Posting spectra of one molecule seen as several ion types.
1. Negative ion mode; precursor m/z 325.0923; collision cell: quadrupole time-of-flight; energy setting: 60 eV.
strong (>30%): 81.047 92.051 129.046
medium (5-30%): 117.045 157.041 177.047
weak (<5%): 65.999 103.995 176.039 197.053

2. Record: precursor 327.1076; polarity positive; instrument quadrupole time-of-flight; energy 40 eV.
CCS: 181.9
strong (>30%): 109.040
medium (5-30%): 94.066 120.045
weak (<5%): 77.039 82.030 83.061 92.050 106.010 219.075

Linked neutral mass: 326.0996 from 325.0923 as [M-H]-, 326.1003 from 327.1076 as [M+H]+
formula	C14H13F3N4O2
fragments	from the [M-H]- precursor, 177.047 C9H6FN2O-, 157.041 C9H5N2O-, 129.046 C8H5N2-, 117.045 C7H5N2-, 92.051 C6H6N-
smiles	Cc1[nH]ncc1C(=O)Nc1ccc(C(=O)NCC(F)(F)F)cc1
name	5-methyl-N-{4-[(2,2,2-trifluoroethyl)carbamoyl]phenyl}-1H-pyrazole-4-carboxamide
